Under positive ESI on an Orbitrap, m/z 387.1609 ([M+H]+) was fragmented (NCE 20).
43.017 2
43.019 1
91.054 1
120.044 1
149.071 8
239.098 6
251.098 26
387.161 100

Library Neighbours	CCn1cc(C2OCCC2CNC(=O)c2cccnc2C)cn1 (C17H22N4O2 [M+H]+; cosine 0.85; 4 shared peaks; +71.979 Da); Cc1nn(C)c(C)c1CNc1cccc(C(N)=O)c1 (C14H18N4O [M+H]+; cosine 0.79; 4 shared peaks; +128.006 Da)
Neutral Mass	386.1543
Candidate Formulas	C15H23FN6O3S (0.0 ppm), C13H25F3N6S2 (+0.5 ppm), C17H26F4O3S (-0.7 ppm), C23H19FN4O (-1.7 ppm), C18H28ClN2O3P (+2.6 ppm); 53 CHNOPSFCl formulas within 5 ppm
Formula	C23H19FN4O
Fragments	251.098 C16H12FN2+; 239.098 C15H12FN2+; 149.071 C8H9N2O+
Smiles	O=C(Cc1cccnc1)NCc1cn(-c2ccccc2)nc1-c1ccc(F)cc1
